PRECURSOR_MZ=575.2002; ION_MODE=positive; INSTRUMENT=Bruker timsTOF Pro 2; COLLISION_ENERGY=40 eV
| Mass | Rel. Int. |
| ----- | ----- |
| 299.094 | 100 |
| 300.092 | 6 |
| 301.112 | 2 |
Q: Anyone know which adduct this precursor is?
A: [2M+Na]+
Q: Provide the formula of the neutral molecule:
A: C13H16N4OS
